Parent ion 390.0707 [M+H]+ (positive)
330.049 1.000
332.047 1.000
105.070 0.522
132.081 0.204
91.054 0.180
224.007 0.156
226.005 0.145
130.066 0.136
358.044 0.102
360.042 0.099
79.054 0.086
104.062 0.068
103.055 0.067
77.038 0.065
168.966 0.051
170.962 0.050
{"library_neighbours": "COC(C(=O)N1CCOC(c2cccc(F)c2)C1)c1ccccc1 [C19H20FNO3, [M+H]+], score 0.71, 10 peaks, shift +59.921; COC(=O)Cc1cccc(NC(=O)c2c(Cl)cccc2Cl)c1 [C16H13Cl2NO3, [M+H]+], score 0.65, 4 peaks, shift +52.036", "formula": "C19H20BrNO3", "neutral_losses": "CH4O (methanol) to 358.044", "diagnostic_ions": "91.054 = benzyl/tropylium; 77.038 = phenyl", "smiles": "c1ccc(C(OC)C(=O)N2CCOC(c3ccc(Br)cc3)C2)cc1", "instrument": "Bruker timsTOF Pro 2", "collision_energy": "stepped 20/40/60 eV", "ccs": "180.7"}
